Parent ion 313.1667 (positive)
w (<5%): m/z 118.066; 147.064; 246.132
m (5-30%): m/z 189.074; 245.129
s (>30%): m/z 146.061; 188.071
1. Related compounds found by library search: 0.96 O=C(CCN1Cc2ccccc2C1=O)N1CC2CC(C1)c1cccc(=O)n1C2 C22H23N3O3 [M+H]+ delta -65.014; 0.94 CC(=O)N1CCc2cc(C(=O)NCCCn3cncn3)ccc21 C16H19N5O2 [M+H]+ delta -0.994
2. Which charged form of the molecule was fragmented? [M+H]+
3. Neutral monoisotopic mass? 312.1586
4. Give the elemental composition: C17H20N4O2
5. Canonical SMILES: CC(=O)N1CCc2cc(C(=O)NCCCn3ccnc3)ccc21
6. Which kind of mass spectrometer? Bruker timsTOF Pro 2
7. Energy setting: 40 eV
8. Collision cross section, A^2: 183.5
